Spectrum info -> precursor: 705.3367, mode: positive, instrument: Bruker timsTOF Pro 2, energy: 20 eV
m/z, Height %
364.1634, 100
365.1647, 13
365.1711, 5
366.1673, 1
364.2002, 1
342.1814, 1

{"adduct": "[2M+Na]+", "formula": "C19H23N3O3", "precursor_ion": "C38H46N6NaO6+"}
